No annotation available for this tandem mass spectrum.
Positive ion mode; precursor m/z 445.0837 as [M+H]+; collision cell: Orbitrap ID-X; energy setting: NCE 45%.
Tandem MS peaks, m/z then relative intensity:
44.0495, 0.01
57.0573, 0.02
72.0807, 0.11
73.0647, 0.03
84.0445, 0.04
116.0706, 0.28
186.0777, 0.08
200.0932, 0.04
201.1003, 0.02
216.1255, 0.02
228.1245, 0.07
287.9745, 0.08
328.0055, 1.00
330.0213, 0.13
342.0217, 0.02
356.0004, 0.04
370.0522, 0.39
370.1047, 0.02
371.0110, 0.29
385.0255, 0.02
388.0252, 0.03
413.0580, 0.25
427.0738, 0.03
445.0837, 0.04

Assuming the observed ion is [M+H]+, M is 445.0837 - 1.0073 = 444.0764 Da.
The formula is C15H21IN6O2 (-1.5 ppm, RDBE 8).
Here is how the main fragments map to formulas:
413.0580 C14H18IN6O+, loss of methanol (CH4O)
371.0110 C11H12IN6O+, loss of C4H10O
370.0522 C13H17IN5+, loss of C2H5NO2
330.0213 C10H13IN5+, loss of C5H9NO2
328.0055 C10H11IN5+, loss of C5H11NO2
116.0706 C5H10NO2+, loss of C10H12IN5
72.0807 C4H10N+, loss of C11H12IN5O2
Annotated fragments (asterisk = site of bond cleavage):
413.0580 *C(=O)NC(C)CNc1nccc(-c2cn(C(C)C)nc2I)n1
371.0110 *C(=O)NC(C)CNc1nccc(-c2cn(*)nc2I)n1
370.0522 *C(C)CNc1nccc(-c2cn(C(C)C)nc2I)n1
330.0213 *Nc1nccc(-c2cn(C(C)C)nc2I)n1
Assigned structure CC(CNc1nccc(-c2cn(C(C)C)nc2I)n1)NC(=O)OC; molecular formula C15H21IN6O2.
